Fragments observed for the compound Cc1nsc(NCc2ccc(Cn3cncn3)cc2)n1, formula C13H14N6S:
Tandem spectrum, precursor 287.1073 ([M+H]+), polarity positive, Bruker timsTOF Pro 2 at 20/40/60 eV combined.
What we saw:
strong (>30%): 91.055 [C7H7+] 118.066 [C8H8N+] 218.075 [C11H12N3S+]
medium (5-30%): 128.050 135.027 145.077 172.087 [C10H10N3+]
weak (<5%): 65.039 101.039 [C8H5+] 103.055 [C8H7+] 116.049 [C8H6N+] 117.057 [C8H7N+] 144.068 220.073 287.107 [C13H15N6S+]
Ion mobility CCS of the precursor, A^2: 158.8
